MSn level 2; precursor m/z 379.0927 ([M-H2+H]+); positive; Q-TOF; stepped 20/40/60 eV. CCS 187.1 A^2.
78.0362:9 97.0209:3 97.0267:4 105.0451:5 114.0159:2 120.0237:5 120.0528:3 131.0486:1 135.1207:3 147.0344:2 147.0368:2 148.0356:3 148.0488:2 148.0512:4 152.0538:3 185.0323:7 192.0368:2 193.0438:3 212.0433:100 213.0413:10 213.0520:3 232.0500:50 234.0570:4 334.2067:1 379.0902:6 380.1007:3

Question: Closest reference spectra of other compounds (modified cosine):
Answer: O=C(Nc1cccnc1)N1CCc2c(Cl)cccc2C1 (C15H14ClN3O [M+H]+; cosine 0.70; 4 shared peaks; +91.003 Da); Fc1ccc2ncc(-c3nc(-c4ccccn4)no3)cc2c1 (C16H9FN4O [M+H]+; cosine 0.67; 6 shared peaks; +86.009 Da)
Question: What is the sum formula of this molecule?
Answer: C16H12F4N6O
Question: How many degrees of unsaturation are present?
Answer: 12
Question: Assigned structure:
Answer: c1(C2(C(F)(F)F)CCN(c3cnc(F)cn3)C2)nc(-c2ccccn2)no1
Question: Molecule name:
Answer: 2-fluoro-5-{3-[3-(pyridin-2-yl)-1,2,4-oxadiazol-5-yl]-3-(trifluoromethyl)pyrrolidin-1-yl}pyrazine
